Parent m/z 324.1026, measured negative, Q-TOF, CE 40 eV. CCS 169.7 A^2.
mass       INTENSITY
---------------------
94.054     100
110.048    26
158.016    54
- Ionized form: [M-H]-
- Formula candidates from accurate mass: C14H19N3O4S (+0.8 ppm), C17H16ClN5 (+1.4 ppm), C14H17ClFN5O (-2.1 ppm), C10H21ClN5O3P (+8.7 ppm); 56 CHNOPSFCl formulas within 10 ppm
- Formula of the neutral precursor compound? C14H19N3O4S
- Fragment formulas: 94.054 C5H6N2-
- RDB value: 7
- Substructures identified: methoxy; aniline nitrogen; sulfonamide; benzene ring; pyrazole
- Name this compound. N-(2,4-dimethoxyphenyl)-N,3,5-trimethyl-1H-pyrazole-4-sulfonamide
- Give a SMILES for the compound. COc1ccc(N(C)S(=O)(=O)c2c(C)n[nH]c2C)c(OC)c1
